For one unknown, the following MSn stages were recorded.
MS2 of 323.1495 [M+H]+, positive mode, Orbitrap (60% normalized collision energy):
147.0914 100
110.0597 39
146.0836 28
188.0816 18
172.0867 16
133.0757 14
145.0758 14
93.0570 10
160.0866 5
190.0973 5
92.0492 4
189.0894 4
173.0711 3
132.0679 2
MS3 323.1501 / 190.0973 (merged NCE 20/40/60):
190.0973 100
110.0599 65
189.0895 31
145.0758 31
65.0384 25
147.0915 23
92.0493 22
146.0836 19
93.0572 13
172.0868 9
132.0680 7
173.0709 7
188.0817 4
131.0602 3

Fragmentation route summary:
C18H19N4O2+, minus C8H7NO gives C10H12N3O+
formula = C18H18N4O2
smiles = COc1ccccc1C=NNC(=O)c1c(C)nc2ccc(C)cn12
